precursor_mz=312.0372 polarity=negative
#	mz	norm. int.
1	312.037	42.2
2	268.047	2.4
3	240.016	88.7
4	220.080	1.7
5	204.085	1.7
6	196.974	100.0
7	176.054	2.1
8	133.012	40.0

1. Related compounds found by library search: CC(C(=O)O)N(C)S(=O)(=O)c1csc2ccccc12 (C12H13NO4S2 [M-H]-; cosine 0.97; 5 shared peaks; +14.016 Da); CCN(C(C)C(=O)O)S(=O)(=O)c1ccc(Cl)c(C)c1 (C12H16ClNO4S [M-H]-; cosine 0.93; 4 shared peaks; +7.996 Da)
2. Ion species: [M-H]-
3. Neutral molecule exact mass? 313.0442
4. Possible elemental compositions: C13H15NO4S2 (+0.7 ppm), C15H17Cl2NS (-4.5 ppm), C11H12N3O6P (-6.1 ppm), C8H11Cl2F2N7 (+7.6 ppm), C9H17ClN3O3PS (+8.9 ppm); 66 CHNOPSFCl formulas within 10 ppm
5. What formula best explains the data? C13H15NO4S2
6. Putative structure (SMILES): CCN(C(C)C(=O)O)S(=O)(=O)c1csc2ccccc12
7. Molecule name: 2-(N-ethyl-1-benzothiophene-3-sulfonamido)propanoic acid
8. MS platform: Bruker timsTOF Pro 2
9. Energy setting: 20 eV
10. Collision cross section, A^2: 167.5
